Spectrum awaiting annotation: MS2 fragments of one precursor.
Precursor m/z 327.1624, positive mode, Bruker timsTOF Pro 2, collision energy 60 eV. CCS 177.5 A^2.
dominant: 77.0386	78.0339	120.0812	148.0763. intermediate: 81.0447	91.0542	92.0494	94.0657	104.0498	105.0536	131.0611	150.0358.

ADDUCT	[M+H]+
FORMULA	C18H19FN4O
SMILES	O=C(c1ccc(N2CCCC2)nn1)N1CCCc2ccc(F)cc21
NAME	7-fluoro-1-[6-(pyrrolidin-1-yl)pyridazine-3-carbonyl]-1,2,3,4-tetrahydroquinoline
